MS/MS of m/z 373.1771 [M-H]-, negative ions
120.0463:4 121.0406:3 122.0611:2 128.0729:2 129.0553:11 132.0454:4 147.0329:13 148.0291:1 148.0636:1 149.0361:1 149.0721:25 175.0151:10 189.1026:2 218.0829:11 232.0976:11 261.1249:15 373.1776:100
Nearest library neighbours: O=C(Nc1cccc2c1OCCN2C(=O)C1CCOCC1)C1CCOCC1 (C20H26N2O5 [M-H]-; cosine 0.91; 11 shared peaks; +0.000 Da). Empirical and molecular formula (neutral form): C20H26N2O5. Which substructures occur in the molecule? amide; benzene ring. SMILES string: O=C(CC1CCOC1)Nc1cccc2c1OCCN2C(=O)CC1CCOC1. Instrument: Bruker timsTOF Pro 2. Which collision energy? stepped 20/40/60 eV. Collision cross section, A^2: 195.9.
